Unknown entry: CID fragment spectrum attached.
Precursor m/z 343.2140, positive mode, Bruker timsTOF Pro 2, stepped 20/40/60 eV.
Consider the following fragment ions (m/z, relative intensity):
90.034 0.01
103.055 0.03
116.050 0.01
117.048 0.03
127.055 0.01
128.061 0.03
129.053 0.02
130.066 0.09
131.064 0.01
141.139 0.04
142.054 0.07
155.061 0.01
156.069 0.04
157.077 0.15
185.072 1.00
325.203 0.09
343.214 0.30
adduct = [M+H]+
neutral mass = 342.2056
precursor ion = C19H27N4O2+
fragments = 325.203 C19H25N4O+; 185.072 C11H9N2O+; 157.077 C10H9N2+
formula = C19H26N4O2
smiles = Cc1cnn(-c2ccc(C(=O)N3CCN(CC(C)(C)O)CC3)cc2)c1
